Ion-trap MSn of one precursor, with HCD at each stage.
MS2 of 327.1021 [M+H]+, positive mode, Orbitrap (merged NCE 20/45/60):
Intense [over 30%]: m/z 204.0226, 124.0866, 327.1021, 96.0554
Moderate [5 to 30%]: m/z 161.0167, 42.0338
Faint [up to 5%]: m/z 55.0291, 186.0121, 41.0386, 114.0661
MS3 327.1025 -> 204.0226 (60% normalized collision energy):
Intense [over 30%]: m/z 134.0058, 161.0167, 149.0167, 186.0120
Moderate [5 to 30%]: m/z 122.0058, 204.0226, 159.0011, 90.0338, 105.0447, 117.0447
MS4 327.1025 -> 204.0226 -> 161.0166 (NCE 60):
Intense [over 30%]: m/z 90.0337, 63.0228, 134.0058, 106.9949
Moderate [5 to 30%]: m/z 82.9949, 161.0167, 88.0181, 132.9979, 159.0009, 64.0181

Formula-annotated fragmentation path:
C15H15N6OS+ -(C6H9N3)-> C9H6N3OS+ -(CHNO)-> C8H5N2S+
Chemical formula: C15H14N6OS. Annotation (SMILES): CCn1nc(C)c(Cn2cnc3c(sc4ncccc43)c2=O)n1.
